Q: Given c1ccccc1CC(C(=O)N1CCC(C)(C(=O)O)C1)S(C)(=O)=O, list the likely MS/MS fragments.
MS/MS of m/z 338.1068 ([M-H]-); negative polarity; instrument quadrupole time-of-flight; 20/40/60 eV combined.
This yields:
peaks = [(63.963, 4), (78.986, 13), (128.071, 100), (183.048, 3), (258.114, 17), (338.108, 85)]
Ion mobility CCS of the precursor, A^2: 177.5
